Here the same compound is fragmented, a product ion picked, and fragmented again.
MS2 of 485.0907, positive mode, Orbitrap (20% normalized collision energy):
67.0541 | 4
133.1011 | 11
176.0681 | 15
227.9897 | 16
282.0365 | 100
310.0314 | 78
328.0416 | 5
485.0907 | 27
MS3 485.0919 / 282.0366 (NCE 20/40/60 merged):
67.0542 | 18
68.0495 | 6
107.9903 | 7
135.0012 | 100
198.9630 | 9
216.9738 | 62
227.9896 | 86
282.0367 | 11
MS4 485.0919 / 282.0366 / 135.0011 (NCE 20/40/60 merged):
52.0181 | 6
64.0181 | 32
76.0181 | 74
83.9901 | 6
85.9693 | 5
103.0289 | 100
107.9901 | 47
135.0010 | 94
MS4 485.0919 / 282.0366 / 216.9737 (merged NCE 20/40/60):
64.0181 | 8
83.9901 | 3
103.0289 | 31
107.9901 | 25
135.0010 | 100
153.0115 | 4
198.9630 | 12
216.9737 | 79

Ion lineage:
C20H20F3N4O3S2+, minus C9H8F3NO gives C11H12N3O2S2+, minus C5H9NO2S gives C6H3N2S+
{"adduct": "[M+H]+", "formula": "C20H19F3N4O3S2", "smiles": "O=C(NCc1cccc(C(F)(F)F)c1)C1CCN(S(=O)(=O)c2cccc3nsnc23)CC1"}
